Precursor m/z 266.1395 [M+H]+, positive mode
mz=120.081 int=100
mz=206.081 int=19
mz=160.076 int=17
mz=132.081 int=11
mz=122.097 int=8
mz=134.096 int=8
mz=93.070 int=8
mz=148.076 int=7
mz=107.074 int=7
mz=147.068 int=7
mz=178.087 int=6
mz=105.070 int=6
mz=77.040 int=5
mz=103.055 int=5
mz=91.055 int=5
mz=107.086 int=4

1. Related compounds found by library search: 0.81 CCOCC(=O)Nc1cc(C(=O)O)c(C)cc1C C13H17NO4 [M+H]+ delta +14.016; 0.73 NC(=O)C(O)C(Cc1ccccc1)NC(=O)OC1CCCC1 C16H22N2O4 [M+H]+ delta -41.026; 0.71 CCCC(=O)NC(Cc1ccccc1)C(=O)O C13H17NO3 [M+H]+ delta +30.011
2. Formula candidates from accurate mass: C14H19NO4 (+3.1 ppm), C9H20ClN5O2 (+6.3 ppm), C7H16FN7O3 (+8.9 ppm); 14 CHNOPSFCl formulas within 10 ppm
3. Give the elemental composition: C14H19NO4
4. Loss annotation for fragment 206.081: C3H8O
5. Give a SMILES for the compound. Cc1cc(C)c(C(=O)O)cc1NC(=O)COC(C)C
6. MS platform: Bruker timsTOF Pro 2
7. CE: 40 eV
